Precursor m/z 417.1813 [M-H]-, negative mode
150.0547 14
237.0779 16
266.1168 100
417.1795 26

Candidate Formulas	C25H26N2O4 (-1.6 ppm), C17H33ClF2N2O3S (+4.1 ppm), C21H22N8O2 (+4.8 ppm); 64 CHNOPSFCl formulas within 5 ppm
Formula	C25H26N2O4
Fragments	266.1168 C17H16NO2-; 237.0779 C15H11NO2-; 150.0547 C8H8NO2-
Smiles	CCOc1ccc(NC(=O)C(Cc2ccccc2)NC(=O)c2ccc(OC)cc2)cc1
Instrument	Orbitrap ID-X
Collision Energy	NCE 20
